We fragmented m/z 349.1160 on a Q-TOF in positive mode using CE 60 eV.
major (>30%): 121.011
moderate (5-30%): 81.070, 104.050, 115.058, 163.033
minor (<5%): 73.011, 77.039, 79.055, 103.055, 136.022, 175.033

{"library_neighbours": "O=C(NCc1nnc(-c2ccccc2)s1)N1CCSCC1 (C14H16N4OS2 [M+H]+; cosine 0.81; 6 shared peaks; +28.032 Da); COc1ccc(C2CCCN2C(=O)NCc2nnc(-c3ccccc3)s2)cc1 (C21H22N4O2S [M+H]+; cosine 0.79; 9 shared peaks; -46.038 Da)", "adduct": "[M+H]+", "neutral_mass": "348.1079", "formula": "C16H20N4OS2", "fragments": "175.033 C9H7N2S+, 163.033 C8H7N2S+, 115.058 C6H11S+, 81.070 C6H9+, 79.055 C6H7+", "smiles": "c1(-c2ccccc2)nnc(CNC(=O)NCC2(C)CCCS2)s1"}
